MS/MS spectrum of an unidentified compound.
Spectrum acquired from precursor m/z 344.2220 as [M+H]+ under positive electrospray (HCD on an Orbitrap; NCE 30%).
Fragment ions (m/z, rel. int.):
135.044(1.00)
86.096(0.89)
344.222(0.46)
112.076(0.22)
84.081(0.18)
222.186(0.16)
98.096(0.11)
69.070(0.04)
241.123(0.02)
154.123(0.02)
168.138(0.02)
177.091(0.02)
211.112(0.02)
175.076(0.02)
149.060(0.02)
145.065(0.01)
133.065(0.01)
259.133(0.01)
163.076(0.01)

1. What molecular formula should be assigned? C21H29NO3
2. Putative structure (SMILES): O=C(CCCCCCC=Cc1ccc2c(c1)OCO2)N1CCCCC1
3. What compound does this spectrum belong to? Piperoleine B
